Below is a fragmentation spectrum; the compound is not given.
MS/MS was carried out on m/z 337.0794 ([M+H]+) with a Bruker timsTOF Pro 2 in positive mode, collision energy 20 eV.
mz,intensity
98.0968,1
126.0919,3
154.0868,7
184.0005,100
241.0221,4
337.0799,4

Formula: C14H16N4O2S2
Smiles: O=C(CNC(=O)C1CCCC1)Nc1nnc(-c2ccsc2)s1
